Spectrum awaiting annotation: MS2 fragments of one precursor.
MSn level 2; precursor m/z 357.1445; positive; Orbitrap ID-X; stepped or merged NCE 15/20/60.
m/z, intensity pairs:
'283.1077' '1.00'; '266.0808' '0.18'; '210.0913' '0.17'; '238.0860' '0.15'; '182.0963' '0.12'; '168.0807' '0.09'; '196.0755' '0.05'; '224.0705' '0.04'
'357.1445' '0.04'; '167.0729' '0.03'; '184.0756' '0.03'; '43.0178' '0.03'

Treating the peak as [M+H]+ leaves a neutral of 357.1445 - 1.0073 = 356.1372 Da.
5 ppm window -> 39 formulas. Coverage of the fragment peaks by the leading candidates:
C19H20N2O5 0.0 ppm, 100%
C10H22FN6O5P -0.3 ppm, 100%
C11H22ClFN6O4 -0.8 ppm, 87%
C13H21N6O4P +2.9 ppm, 97%
C12H17FN8O4 +4.3 ppm, 100%
Fragment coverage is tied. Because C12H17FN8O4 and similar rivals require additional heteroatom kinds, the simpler C19H20N2O5 is chosen (0.0 ppm; RDBE 11).
Annotated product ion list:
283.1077 C16H15N2O3+, loss of C3H6O2 (methyl acetate or propionic acid)
266.0808 C16H12NO3+, loss of C3H9NO2
238.0860 C15H12NO2+, loss of C4H9NO3
210.0913 C14H12NO+, loss of C5H9NO4
182.0963 C13H12N+, loss of C6H9NO5
The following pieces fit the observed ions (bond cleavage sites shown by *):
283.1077 *C1=C(N)OC(C)=C(C(C)=O)C12C(=O)N(C)c1ccccc12
266.0808 *C1=C(*)C2(C(=O)N(C)c3ccccc32)C(C(C)=O)=C(C)O1
Verdict: CCOC(=O)C1=C(N)OC(C)=C(C(C)=O)C12C(=O)N(C)c1ccccc12 (formula C19H20N2O5).
